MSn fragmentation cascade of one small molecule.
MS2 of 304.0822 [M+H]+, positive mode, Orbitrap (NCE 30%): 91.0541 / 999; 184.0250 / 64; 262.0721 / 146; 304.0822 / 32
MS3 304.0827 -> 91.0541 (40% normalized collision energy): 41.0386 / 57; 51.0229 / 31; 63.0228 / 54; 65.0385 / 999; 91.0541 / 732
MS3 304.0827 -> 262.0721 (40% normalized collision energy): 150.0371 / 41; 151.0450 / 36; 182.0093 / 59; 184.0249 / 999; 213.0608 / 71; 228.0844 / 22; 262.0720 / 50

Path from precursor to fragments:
C16H18NOS2+ -(C9H11NOS2)-> C7H7+
C16H18NOS2+ -(C2H2O)-> C14H16NS2+
- Formula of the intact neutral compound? C16H17NOS2
- Compound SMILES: c1cccc(Cn2c(C)cc(SC)c(C(C)=O)c2=S)c1
